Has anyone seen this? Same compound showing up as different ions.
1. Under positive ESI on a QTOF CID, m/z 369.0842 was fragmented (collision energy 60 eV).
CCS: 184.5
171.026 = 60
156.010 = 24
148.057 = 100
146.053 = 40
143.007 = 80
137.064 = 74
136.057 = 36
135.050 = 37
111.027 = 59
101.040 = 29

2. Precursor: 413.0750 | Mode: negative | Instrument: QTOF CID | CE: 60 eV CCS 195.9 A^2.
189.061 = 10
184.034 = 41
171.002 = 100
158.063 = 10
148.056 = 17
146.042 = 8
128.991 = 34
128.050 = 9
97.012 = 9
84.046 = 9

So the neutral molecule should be 368.0769 from 369.0842 as [M+H]+, 368.0768 from 413.0750 as [M+HCOO]-.
Formula	C17H18ClFN2O2S
Fragments	from the [M+H]+ precursor, 148.057 C9H7FN+; 146.053 C10H7F+; 136.057 C8H7FN+
Smiles	O=C(NCCc1cccs1)N1CCOC(c2ccc(F)c(Cl)c2)C1
